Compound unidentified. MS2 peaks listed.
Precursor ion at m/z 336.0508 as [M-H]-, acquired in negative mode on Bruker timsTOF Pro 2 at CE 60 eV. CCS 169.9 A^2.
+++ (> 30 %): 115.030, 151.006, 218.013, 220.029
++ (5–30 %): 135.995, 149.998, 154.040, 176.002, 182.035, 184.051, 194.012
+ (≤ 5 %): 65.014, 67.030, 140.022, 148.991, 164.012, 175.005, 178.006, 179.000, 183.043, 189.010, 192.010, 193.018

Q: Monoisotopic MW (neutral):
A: 337.0578
Q: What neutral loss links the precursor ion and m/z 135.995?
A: C6H8N4O4
Q: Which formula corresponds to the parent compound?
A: C13H12ClN5O4
Q: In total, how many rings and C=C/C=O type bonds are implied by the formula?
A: 10
Q: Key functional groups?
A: carboxylic acid, amide, benzene ring, morpholine, aryl chloride
Q: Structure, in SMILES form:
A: O=C(O)C1CN(C(=O)c2cc(Cl)ccc2-n2cnnn2)CCO1
Q: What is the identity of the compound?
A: 4-[5-chloro-2-(1H-1,2,3,4-tetrazol-1-yl)benzoyl]morpholine-2-carboxylic acid
